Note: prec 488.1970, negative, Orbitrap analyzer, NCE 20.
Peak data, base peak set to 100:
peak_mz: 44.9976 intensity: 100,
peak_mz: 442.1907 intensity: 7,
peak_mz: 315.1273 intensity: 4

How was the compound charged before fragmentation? [M+HCOO]-. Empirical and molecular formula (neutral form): C22H29N5O3S. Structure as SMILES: COc1cccc(N2CCN(c3cc(SCC(=O)NCC4CCCO4)ncn3)CC2)c1. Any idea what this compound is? 2-({6-[4-(3-METHOXYPHENYL)PIPERAZIN-1-YL]PYRIMIDIN-4-YL}SULFANYL)-N-[(OXOLAN-2-YL)METHYL]ACETAMIDE.
